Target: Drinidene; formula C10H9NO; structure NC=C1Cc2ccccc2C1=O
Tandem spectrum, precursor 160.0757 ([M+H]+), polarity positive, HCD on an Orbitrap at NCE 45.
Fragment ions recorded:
80.024/10  91.054/8  115.054/100  117.057/4  142.065/12
143.049/4  160.076/15
